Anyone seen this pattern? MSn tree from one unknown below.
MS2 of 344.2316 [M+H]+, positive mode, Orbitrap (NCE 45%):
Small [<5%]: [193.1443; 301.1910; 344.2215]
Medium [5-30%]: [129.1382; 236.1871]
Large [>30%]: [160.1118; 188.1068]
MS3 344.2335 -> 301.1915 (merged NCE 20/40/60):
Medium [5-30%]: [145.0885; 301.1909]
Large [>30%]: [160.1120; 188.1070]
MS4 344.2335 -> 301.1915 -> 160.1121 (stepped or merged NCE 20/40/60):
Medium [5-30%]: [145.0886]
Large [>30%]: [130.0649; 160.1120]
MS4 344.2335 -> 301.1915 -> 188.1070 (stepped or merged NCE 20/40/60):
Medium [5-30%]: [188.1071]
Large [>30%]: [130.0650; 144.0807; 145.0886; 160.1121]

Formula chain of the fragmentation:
C20H30N3O2+ -(C2H5N)-> C18H25N2O2+ -(C7H11NO2)-> C11H14N+
C20H30N3O2+ -(C2H5N)-> C18H25N2O2+ -(C6H11NO)-> C12H14NO+
Write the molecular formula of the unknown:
C20H29N3O2
Structure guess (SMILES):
CCCN1CCN(C(=O)CN2C(=O)C(C)(C)c3cc(C)ccc32)CC1
What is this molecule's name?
3,3,5-TRIMETHYL-1-[2-OXO-2-(4-PROPYLPIPERAZIN-1-YL)ETHYL]-2,3-DIHYDRO-1H-INDOL-2-ONE
